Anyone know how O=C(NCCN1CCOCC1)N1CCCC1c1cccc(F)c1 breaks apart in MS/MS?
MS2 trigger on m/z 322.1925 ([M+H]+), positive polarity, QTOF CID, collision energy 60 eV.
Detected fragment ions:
mass = [109.045, 149.077, 134.053, 129.070, 114.092, 147.061, 128.062, 99.055, 121.045, 127.054, 133.045, 157.098]
int = [100, 37, 16, 13, 11, 10, 7, 5, 4, 4, 4, 4]
annotation = ["C7H6F+", "C10H10F+", "C9H7F+", "C10H9+", "C6H12NO+", "C10H8F+", "", "C4H7N2O+", "C8H6F+", "C10H7+", "C9H6F+", "C7H13N2O2+"]
